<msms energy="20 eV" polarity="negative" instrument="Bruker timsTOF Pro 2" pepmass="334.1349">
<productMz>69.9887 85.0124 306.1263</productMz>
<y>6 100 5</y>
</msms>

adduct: [M-H]-
neutral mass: 335.1416
formula: C15H21N5O2S
precursor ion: C15H20N5O2S-
rdbe: 8
smiles: CCc1nnsc1C(=O)NC1CCOC1c1c(C)nn(C)c1C
